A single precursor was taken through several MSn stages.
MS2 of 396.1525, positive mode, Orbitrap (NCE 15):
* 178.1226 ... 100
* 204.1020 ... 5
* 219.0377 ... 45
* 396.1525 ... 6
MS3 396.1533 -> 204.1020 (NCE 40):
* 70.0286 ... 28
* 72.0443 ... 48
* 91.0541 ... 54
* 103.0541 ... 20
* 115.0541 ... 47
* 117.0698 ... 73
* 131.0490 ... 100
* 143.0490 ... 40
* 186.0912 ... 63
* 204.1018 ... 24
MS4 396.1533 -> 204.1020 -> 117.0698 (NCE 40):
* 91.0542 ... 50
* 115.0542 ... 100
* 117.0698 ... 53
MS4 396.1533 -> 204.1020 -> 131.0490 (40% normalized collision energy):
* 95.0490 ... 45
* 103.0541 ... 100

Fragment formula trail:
C19H21F3N3O3+ -(C7H7F3N2O)-> C12H14NO2+ -(C3H5NO2)-> C9H9+
C19H21F3N3O3+ -(C7H7F3N2O)-> C12H14NO2+ -(C3H7NO)-> C9H7O+
Q: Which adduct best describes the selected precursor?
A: [M+H]+
Q: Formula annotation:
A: C19H20F3N3O3
Q: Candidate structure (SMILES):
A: FC(F)(F)Cn1cccc(NC(=O)N2CCOC(Cc3ccccc3)C2)c1=O
